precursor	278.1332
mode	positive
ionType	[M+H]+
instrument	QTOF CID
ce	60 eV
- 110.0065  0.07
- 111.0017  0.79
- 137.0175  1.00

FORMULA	C14H19N3OS
SMILES	OC1C2CCCC1CN(Cc1cn3ccsc3n1)C2
NAME	3-({imidazo[2,1-b][1,3]thiazol-6-yl}methyl)-3-azabicyclo[3.3.1]nonan-9-ol
